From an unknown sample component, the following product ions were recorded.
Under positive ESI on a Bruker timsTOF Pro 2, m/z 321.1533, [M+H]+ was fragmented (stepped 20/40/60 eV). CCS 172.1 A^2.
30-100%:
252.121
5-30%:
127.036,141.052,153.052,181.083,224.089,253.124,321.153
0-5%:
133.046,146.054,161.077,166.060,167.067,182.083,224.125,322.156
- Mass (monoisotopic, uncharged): 320.1449
- Precursor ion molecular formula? C16H19F2N4O+
- Key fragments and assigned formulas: 252.121 C14H16F2NO+, 181.083 C11H11F2+, 153.052 C9H7F2+, 141.052 C8H7F2+, 127.036 C7H5F2+
- Determine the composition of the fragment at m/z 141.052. C8H7F2+
- Determine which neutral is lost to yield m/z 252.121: C2H3N3
- Formula: C16H18F2N4O
- Determine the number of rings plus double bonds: 9
- Substructure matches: amide; benzene ring; piperidine; aryl fluoride
- Identify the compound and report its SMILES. O=C(CCn1ccnn1)N1CCC(c2cccc(F)c2F)CC1
